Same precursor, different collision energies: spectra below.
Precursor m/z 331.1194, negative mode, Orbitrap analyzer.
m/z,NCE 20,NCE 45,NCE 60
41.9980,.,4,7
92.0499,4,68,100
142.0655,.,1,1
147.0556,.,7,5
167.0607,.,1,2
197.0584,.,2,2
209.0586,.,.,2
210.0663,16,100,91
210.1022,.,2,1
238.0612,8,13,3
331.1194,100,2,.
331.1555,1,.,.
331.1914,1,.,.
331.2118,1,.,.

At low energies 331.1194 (C19H15N4O2-) dominates the spectrum; 92.0499 (C6H6N-) does so at high energies.
1. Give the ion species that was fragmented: [M-H]-
2. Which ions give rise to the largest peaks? 238.0612 C13H8N3O2-, 210.0663 C12H8N3O-, 92.0499 C6H6N-
3. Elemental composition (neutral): C19H16N4O2
4. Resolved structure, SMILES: c1ccc(NC(=O)Cn2[nH]c3c(cnc4ccc(C)cc43)c2=O)cc1
5. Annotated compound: 2-{8-METHYL-3-OXO-2H,3H,5H-PYRAZOLO[4,3-C]QUINOLIN-2-YL}-N-PHENYLACETAMIDE
